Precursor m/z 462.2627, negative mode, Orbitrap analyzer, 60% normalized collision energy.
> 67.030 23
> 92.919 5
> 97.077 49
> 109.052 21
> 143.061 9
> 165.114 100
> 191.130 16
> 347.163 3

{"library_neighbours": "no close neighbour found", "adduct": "[M-H]-", "formula": "C25H33N7O2", "fragments": "347.163 C19H19N6O-, 191.130 C10H15N4-, 165.114 C8H13N4-, 143.061 C9H7N2-, 67.030 C3H3N2-", "class": "Azoles / Imidazoles", "smiles": "n1(-c2ccc(CNC(=O)c3cnc(NCCCC)nc3NC3CCC(O)CC3)cc2)ccnc1"}
